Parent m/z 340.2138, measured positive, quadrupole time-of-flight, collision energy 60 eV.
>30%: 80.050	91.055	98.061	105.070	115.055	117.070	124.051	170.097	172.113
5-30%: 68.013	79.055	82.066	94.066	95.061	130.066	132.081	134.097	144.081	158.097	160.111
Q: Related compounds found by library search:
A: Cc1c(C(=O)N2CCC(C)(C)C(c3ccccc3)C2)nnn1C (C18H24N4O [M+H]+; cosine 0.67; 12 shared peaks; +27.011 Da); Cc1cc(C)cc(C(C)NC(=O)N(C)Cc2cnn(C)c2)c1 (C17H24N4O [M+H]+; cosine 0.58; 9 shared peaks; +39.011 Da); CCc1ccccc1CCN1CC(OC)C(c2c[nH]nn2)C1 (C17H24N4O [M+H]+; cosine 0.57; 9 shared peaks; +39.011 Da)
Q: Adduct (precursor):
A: [M+H]+
Q: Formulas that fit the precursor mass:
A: C19H25N5O (+1.8 ppm), C16H31F2NO2S (+6.4 ppm), C17H35Cl2NO (-9.0 ppm), C19H30FNOS (+9.8 ppm); 22 CHNOPSFCl formulas within 10 ppm
Q: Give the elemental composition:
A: C19H25N5O
Q: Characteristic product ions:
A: 91.055 = benzyl/tropylium
Q: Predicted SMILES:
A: CCn1cc(C(=O)N2CCC(N3CCc4ccccc4C3)CC2)nn1
